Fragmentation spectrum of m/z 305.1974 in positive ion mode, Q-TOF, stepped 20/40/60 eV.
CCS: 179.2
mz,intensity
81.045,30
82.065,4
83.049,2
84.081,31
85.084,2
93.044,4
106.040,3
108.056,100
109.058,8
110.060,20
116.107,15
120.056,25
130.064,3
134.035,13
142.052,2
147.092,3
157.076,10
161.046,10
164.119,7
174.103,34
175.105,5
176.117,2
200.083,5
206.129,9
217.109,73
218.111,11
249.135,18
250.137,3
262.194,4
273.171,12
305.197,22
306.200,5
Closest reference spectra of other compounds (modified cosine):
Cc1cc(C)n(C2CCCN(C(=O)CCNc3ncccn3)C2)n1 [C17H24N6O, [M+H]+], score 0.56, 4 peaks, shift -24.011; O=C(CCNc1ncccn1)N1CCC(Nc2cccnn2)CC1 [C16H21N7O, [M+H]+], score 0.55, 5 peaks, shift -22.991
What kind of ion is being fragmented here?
[M+H-H2O]+
Which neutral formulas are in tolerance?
C16H26N4O3 (+0.6 ppm), C16H34O2S2 (+2.1 ppm), C10H27N8O2P (+3.8 ppm), C15H31ClN2O3 (-5.1 ppm); 18 CHNOPSFCl formulas within 10 ppm
Which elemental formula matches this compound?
C16H26N4O3
Product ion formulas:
217.109 C11H13N4O+, 174.103 C10H12N3+, 108.056 C5H6N3+
Q: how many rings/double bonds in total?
6
Present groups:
alcohol; methoxy; nitrile; urea
Structure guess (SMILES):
COCCC(C)(O)CNC(=O)Nc1cc(C#N)cn1C(C)(C)C
